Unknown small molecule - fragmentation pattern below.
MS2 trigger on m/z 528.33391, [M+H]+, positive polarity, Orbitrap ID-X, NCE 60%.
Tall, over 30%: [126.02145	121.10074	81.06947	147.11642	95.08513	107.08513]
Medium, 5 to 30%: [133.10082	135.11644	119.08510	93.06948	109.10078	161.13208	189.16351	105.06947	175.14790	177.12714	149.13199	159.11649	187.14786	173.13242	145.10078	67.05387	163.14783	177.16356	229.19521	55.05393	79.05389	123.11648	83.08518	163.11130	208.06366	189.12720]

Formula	C28H49NO6S
Smiles	CCC1C(O)C2C3CCC(C(C)CCC(=O)NCCS(=O)(=O)O)C3(C)CCC2C2(C)CCC(O)CC12
Name	Tauro-Obeticholic acid
